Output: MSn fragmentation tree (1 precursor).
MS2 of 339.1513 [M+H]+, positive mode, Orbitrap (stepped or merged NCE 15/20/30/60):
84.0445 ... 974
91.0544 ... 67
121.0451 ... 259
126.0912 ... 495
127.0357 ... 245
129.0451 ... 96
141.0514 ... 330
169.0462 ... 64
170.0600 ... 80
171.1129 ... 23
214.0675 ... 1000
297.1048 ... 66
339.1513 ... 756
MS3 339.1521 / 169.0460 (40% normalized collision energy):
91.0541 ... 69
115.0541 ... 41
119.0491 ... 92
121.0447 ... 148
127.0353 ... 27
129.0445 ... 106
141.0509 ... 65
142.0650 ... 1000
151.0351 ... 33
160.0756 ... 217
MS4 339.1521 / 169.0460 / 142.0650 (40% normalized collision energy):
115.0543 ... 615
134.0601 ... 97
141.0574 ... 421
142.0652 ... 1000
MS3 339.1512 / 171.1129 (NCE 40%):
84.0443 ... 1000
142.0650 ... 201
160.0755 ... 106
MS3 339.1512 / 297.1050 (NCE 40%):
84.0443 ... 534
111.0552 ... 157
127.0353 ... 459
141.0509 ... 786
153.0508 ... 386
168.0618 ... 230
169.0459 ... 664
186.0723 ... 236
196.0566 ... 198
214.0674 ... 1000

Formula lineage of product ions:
C17H21F2N2O3+, minus C8H14N2O2 gives C9H7F2O+
C17H21F2N2O3+, minus C9H6F2O gives C8H15N2O2+
C17H21F2N2O3+, minus C3H6 gives C14H15F2N2O3+
formula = C17H20F2N2O3
smiles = CC(C)N1C(=O)CCC1C(=O)NC1(c2c(F)cccc2F)COC1
